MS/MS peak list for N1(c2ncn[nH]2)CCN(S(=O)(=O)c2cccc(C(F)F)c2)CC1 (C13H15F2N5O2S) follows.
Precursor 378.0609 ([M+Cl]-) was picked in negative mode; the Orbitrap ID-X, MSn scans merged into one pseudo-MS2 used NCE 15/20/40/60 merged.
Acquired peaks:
add_peak(342.0840, 1000)[C13H14F2N5O2S-] add_peak(109.0516, 544)[C4H5N4-] add_peak(206.0092, 476)[C7H6F2NO2S-] add_peak(142.0471, 236) add_peak(127.0362, 88)[C7H5F2-] add_peak(190.9981, 86)[C7H5F2O2S-] add_peak(378.0607, 75) add_peak(122.0410, 69) add_peak(102.0346, 51)
